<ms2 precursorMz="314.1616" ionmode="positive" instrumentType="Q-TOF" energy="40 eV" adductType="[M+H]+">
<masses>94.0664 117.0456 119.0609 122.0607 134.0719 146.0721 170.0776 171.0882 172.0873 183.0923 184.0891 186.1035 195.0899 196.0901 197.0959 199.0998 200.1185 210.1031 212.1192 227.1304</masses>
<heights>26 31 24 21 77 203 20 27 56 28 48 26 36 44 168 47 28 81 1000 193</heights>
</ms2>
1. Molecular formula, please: C16H19N5O2
2. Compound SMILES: Cc1ccc(C#N)c(N2CCCC(O)(Cc3nc(C)no3)C2)n1
